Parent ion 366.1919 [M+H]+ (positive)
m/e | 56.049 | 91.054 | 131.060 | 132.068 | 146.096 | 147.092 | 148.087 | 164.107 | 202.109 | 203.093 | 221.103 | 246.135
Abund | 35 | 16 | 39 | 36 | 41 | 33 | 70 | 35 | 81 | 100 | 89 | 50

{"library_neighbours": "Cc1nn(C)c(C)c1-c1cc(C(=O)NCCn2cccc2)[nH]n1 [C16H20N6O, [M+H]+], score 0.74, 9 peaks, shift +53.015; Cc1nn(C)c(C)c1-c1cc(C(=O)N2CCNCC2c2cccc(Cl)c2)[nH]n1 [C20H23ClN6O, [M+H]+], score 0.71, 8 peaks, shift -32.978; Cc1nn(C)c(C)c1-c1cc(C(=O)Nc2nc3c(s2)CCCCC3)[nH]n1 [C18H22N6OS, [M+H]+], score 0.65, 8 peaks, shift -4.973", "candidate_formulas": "C17H27ClF3N3 (+0.2 ppm), C20H23N5O2 (-1.5 ppm), C12H25ClFN9O (-2.3 ppm), C13H28F4N3O2P (-2.5 ppm), C17H32FNO2S2 (-3.4 ppm); 21 CHNOPSFCl formulas within 5 ppm", "formula": "C20H23N5O2", "fragments": "246.135 C12H16N5O+, 203.093 C10H11N4O+, 202.109 C10H12N5+", "diagnostic_ions": "91.054 = benzyl/tropylium", "rdbe": "12", "smiles": "Cc1nn(C)c(C)c1-c1cc(C(=O)N2CCOC(c3ccccc3)C2)[nH]n1", "instrument": "Orbitrap ID-X, MSn scans merged into one pseudo-MS2", "collision_energy": "stepped or merged NCE 20/30/40/60"}
